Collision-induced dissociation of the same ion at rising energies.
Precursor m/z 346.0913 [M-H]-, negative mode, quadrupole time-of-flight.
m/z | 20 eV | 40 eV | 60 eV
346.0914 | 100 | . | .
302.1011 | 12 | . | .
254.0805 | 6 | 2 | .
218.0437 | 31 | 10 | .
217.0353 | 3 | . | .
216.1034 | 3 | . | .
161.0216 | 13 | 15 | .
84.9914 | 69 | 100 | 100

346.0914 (C15H15F3NO5-) dominates at low energy and 84.9914 (CF3O-) at high energy.
{"fragments": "302.1011 C14H15F3NO3-; 218.0437 C9H7F3NO2-; 161.0216 C7H4F3O-; 84.9914 CF3O-", "formula": "C15H16F3NO5", "smiles": "O=C(O)CN(C(=O)c1ccc(OC(F)(F)F)cc1)C1CCOCC1"}
